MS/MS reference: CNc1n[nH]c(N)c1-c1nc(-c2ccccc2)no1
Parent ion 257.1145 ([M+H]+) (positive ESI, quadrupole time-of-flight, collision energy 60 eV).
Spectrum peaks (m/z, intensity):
strong (>30%): 137.046 124.039 81.046 68.014 84.033 77.040 139.062 82.029 111.067
medium (5-30%): 125.047 67.030 94.041
CCS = 163.4
